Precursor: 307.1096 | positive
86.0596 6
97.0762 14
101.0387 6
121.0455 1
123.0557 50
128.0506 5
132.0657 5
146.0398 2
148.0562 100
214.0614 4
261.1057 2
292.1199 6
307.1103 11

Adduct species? [M+H]+. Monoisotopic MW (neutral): 306.1016. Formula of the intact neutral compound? C15H15FN2O4. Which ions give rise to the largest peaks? 148.0562 C9H7FN+, 132.0657 C5H10NO3+, 101.0387 C8H5+, 86.0596 C4H8NO+. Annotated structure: O=C(Cc1c[nH]c2cc(F)ccc12)NC1(C(=O)O)CCOC1. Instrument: Bruker timsTOF Pro 2. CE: 20/40/60 eV combined. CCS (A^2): 165.2.
